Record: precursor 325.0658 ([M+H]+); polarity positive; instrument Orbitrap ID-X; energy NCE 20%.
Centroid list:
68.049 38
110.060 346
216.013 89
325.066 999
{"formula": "C13H17BrN4O", "smiles": "Cc1noc(C)c1CN1CC(Cn2cc(Br)cn2)C1", "name": "4-({3-[(4-bromo-1H-pyrazol-1-yl)methyl]azetidin-1-yl}methyl)-3,5-dimethyl-1,2-oxazole"}
